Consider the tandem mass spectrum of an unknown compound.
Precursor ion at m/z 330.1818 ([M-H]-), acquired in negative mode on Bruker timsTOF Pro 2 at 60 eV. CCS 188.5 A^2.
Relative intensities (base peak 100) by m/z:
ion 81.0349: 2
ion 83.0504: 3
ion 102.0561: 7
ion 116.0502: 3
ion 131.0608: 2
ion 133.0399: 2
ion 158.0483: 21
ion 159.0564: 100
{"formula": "C18H25N3O3", "smiles": "CCC(OC1CCCC1)C(=O)NC(C)c1ccc2[nH]c(=O)[nH]c2c1"}
